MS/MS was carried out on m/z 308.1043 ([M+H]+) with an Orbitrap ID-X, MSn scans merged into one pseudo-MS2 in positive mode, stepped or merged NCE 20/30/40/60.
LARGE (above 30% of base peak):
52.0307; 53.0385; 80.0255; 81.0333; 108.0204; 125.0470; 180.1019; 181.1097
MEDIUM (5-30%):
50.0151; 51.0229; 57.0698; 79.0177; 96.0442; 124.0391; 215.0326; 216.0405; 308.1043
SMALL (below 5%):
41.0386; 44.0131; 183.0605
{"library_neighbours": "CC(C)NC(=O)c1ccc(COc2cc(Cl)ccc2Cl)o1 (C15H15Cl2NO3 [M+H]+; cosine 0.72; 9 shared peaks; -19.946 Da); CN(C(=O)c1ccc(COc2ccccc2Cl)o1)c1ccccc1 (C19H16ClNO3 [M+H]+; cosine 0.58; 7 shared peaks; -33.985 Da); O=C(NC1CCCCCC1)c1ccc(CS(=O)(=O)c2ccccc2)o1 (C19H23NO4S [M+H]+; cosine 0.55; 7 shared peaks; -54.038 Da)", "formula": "C16H18ClNO3", "smiles": "c1cc(OCc2ccc(C(=O)NC(C)CC)o2)ccc1Cl"}
